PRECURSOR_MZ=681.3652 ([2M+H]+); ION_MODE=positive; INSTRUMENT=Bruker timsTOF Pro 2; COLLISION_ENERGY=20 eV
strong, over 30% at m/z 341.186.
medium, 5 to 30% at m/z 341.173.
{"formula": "C20H24N2O3"}
